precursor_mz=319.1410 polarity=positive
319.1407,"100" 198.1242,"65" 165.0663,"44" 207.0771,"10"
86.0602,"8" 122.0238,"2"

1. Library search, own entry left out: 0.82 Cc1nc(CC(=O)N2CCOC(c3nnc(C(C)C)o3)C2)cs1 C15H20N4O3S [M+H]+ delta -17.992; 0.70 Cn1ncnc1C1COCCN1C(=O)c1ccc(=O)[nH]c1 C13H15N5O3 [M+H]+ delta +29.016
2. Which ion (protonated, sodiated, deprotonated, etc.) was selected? [M+H]+
3. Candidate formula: C15H18N4O4
4. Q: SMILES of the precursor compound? c1(C2CN(C(=O)c3ncccc3O)CCO2)nnc(C(C)C)o1
5. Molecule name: 2-{2-[5-(propan-2-yl)-1,3,4-oxadiazol-2-yl]morpholine-4-carbonyl}pyridin-3-ol
6. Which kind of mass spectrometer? Bruker timsTOF Pro 2
7. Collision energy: 20 eV
8. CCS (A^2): 172.0
